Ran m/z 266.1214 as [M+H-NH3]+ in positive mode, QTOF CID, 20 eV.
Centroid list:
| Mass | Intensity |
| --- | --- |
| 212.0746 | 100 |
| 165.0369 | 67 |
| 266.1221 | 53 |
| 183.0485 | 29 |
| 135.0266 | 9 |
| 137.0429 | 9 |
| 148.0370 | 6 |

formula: C14H22N2O2S
name: 1-{1-[2-(propan-2-yl)benzenesulfonyl]pyrrolidin-2-yl}methanamine
smiles: c1(S(=O)(=O)N2CCCC2CN)ccccc1C(C)C
